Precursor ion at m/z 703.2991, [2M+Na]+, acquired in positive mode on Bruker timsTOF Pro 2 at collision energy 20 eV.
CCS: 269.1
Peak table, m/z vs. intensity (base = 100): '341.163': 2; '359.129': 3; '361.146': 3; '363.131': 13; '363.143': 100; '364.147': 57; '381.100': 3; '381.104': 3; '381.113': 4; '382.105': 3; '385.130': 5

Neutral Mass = 340.1535
Formula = C18H20N4O3
Precursor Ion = C36H40N8NaO6+
